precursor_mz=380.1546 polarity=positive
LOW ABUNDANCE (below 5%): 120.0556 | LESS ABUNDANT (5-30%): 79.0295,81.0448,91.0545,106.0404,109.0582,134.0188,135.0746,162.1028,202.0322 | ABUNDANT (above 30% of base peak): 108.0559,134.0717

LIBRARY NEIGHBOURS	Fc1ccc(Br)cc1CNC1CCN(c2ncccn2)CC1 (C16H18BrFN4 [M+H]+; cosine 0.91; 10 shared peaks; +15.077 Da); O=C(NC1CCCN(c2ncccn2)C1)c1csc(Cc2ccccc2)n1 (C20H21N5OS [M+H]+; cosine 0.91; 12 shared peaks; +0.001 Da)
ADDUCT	[M+H]+
FORMULA	C20H21N5OS
FRAGMENTS	134.0717 C7H8N3+; 108.0559 C5H6N3+; 79.0295 C4H3N2+
SMILES	O=C(NC1CCN(c2ncccn2)CC1)c1csc(Cc2ccccc2)n1
NAME	2-benzyl-N-[1-(pyrimidin-2-yl)piperidin-4-yl]-1,3-thiazole-4-carboxamide
INSTRUMENT	Bruker timsTOF Pro 2
COLLISION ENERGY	60 eV
CCS	195.5
